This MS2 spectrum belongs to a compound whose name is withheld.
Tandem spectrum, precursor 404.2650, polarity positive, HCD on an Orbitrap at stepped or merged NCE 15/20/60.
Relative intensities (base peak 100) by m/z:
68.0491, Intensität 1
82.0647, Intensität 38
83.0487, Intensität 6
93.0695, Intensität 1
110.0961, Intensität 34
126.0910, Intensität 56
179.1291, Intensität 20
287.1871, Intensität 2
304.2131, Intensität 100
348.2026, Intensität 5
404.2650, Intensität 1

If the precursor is [M+H]+, then M = 404.2650 - 1.0073 = 403.2577 Da.
My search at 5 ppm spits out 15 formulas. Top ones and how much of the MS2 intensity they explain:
C21H41NO2S2 -0.4 ppm, 92%
C15H34N9O2P +1.0 ppm, 100%
C21H33N5O3 -1.5 ppm, 100%
C20H37NO7 +1.8 ppm, 92%
Candidate C21H33N5O3 preferred (-1.5 ppm, RDBE 8); candidates such as C15H34N9O2P achieve the same coverage only with more heteroatom kinds.
Key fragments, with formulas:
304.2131 C16H26N5O+, loss of a Boc group, as isobutene + CO2 (C5H8O2)
179.1291 C9H15N4+, loss of C12H19NO3
126.0910 C7H12NO+, loss of C14H22N4O2
110.0961 C7H12N+, loss of C14H22N4O3
82.0647 C5H8N+, loss of C16H26N4O3
Substructures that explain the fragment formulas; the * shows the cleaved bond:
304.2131 *N1CCC(CC(=O)N2C3CCC2CC(n2cncn2)C3)CC1
179.1291 *N1C2CCC1CC(n1cncn1)C2
110.0961 *C1CC2CCC(C1)N2*
82.0647 *C1CCN(*)CC1
So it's n1(C2CC3CCC(C2)N3C(=O)CC2CCN(C(=O)OC(C)(C)C)CC2)cncn1, which fits C21H33N5O3.
Be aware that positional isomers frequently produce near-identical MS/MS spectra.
